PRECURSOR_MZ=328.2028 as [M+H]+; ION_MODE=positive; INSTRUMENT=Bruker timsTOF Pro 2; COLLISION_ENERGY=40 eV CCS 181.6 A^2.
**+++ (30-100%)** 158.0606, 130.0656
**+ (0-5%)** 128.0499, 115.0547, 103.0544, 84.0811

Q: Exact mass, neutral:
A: 327.1947
Q: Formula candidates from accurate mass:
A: C11H27ClFN7O (+1.7 ppm), C19H25N3O2 (+2.6 ppm), C9H29N9S2 (-9.8 ppm); 28 CHNOPSFCl formulas within 10 ppm
Q: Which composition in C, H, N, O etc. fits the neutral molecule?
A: C19H25N3O2
Q: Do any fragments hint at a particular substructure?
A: 84.0811 = tetrahydropyridinium (piperidine type)
Q: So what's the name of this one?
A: 1-(4-{[(2-hydroxyquinolin-3-yl)methyl]amino}piperidin-1-yl)-2-methylpropan-1-one
Q: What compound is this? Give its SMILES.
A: CC(C)C(=O)N1CCC(NCc2cc3ccccc3nc2O)CC1
